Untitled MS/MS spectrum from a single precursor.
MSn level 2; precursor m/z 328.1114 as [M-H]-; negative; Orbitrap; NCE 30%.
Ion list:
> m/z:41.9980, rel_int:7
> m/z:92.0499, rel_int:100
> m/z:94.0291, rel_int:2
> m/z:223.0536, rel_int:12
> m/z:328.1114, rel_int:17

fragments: 223.0536 C10H11N2O2S-; 92.0499 C6H6N-; 41.9980 CNO-
formula: C17H19N3O2S
smiles: O=C(NCCc1ccncc1)c1ccc(OC2CCSC2)nc1
